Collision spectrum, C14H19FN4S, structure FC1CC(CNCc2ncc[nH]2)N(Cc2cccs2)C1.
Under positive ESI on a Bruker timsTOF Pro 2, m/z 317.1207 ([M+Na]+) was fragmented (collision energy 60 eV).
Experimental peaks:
m/z 68.0500 (7)[C4H6N+]  m/z 78.0341 (11)[C5H4N+]  m/z 80.0502 (6)[C5H6N+]  m/z 95.0609 (9)[C5H7N2+]  m/z 96.0558 (12)[C4H6N3+]
m/z 120.0562 (9)[C6H6N3+]  m/z 122.0718 (100)[C6H8N3+]
Ion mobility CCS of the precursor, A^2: 176.0
